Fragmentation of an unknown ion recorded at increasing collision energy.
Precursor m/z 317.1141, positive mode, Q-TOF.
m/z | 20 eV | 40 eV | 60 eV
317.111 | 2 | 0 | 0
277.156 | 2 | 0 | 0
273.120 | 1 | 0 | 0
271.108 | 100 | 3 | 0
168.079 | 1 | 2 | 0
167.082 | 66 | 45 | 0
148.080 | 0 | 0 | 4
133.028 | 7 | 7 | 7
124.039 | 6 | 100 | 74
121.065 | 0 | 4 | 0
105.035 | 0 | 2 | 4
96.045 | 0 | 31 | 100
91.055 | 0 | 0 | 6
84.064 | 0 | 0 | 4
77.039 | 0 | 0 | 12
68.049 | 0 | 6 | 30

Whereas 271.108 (C15H15N2O3+) is the most intense fragment under gentle conditions, 96.045 (C5H6NO+) prevails under harsh ones.
adduct: [M+H]+
fragments: 271.108 C15H15N2O3+; 167.082 C8H11N2O2+; 124.039 C6H6NO2+; 96.045 C5H6NO+; 77.039 C6H5+; 68.049 C4H6N+
formula: C16H16N2O5
smiles: c12ccccc1C(C(=O)O)N(C(=O)c1onc(C)c1C)CCO2
name: 4-(3,4-dimethyl-1,2-oxazole-5-carbonyl)-2,3,4,5-tetrahydro-1,4-benzoxazepine-5-carboxylic acid
